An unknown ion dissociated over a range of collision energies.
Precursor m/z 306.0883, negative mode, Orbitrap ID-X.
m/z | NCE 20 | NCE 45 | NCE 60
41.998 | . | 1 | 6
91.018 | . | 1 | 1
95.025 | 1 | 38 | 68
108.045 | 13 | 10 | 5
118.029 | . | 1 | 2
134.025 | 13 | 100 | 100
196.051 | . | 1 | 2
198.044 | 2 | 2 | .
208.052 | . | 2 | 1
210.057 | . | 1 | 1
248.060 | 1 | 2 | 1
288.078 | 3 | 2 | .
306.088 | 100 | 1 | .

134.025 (C7H4NO2-) becomes the base peak at high energy, while 306.088 (C17H12N3O3-) holds that role at low energy.
- Which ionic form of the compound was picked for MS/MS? [M-H]-
- Fragment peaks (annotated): 134.025 C7H4NO2-; 108.045 C6H6NO-; 95.025 C4H3N2O-
- Neutral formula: C17H13N3O3
- What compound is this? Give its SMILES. O=C(Nc1ccccc1O)c1cccc(Oc2cnccn2)c1
